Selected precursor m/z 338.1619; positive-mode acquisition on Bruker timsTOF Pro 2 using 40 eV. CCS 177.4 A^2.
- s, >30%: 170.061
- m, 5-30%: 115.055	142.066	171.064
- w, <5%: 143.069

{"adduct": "[M+H]+", "formula": "C18H19N5O2", "name": "8-[(2S,4R)-4-methoxy-2-(1H-1,2,4-triazol-5-yl)pyrrolidine-1-carbonyl]-2-methylquinoline", "smiles": "c1ccc(C(=O)N2CC(OC)CC2c2ncn[nH]2)c2nc(C)ccc12"}
